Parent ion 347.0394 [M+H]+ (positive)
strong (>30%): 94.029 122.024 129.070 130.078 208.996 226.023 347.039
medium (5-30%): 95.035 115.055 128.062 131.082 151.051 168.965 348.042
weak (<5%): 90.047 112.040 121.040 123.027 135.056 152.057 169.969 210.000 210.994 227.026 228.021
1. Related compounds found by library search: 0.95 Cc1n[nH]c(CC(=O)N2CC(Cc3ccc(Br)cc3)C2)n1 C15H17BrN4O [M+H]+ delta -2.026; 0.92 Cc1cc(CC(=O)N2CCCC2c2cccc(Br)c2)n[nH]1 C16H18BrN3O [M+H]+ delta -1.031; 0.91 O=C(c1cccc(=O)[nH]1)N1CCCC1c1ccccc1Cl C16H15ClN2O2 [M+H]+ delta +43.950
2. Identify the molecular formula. C16H15BrN2O2
3. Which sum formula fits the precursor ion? C16H16BrN2O2+
4. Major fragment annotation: 130.078 C10H10+; 122.024 C6H4NO2+; 94.029 C5H4NO+
5. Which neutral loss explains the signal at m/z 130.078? C6H6BrN2O2
6. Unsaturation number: 10
7. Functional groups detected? amide, benzene ring, pyridine, aryl bromide
8. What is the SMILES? O=C(c1ncccc1O)N1CC(Cc2ccc(Br)cc2)C1
9. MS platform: Bruker timsTOF Pro 2
10. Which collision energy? stepped 20/40/60 eV
11. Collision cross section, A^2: 164.5
